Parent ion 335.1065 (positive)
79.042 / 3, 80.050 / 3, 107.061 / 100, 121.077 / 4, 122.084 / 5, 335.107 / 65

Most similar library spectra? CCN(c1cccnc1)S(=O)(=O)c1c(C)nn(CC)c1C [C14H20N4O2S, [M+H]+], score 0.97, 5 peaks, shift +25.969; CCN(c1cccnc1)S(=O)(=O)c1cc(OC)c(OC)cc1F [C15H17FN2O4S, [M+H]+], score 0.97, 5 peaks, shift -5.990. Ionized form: [M+H]+. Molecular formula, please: C16H18N2O4S. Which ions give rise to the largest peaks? 122.084 C7H10N2+; 121.077 C7H9N2+; 107.061 C6H7N2+; 80.050 C5H6N+. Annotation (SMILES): CCN(c1cccnc1)S(=O)(=O)c1ccc2c(c1)OCCCO2. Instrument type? Bruker timsTOF Pro 2. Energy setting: 20/40/60 eV combined. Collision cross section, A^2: 180.4.
